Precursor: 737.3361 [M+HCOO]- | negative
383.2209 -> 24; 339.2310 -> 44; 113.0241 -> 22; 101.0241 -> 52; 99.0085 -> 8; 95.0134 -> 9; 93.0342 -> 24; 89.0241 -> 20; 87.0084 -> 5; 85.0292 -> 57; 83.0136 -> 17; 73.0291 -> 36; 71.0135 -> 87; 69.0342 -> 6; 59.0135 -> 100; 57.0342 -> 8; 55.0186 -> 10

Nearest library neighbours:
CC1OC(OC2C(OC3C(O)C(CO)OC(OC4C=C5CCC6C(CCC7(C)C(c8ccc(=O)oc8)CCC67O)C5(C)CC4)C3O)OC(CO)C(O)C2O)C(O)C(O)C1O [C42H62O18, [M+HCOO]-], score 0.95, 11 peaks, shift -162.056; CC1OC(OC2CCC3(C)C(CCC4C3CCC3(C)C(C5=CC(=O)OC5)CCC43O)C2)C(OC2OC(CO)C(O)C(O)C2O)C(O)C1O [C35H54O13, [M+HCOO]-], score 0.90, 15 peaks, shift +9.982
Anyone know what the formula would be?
C36H52O13
Suggested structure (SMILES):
CC1OC(OC2C(CO)OC(OC3C=C4CCC5C(CCC6(C)C(c7ccc(=O)oc7)CCC56O)C4(C)CC3)C(O)C2O)C(O)C(O)C1O
Instrument:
Orbitrap ID-X
Energy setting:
NCE 60%
